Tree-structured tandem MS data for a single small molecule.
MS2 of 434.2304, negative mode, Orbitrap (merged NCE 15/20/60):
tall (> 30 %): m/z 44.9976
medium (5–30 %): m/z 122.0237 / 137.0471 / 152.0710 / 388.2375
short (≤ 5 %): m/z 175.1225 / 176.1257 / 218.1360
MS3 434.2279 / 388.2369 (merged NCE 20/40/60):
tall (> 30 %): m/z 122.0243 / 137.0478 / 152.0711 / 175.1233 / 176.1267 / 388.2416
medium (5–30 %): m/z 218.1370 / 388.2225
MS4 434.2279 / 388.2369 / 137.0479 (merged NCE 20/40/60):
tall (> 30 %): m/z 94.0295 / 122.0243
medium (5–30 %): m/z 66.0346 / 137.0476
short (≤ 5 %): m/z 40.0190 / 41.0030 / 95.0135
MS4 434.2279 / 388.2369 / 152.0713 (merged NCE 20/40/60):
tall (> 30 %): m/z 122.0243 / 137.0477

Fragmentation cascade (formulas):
C22H32N3O6-, minus NO2 gives C22H32N2O4-, minus C15H25NO2 gives C7H7NO2-
C22H32N3O6-, minus NO2 gives C22H32N2O4-, minus C14H22NO2 gives C8H10NO2-
ADDUCT	[M+HCOO]-
FORMULA	C21H31N3O4
SMILES	COc1cccc(NC(=O)NC2CC3CCC(C2)N3C2CCOCC2)c1OC
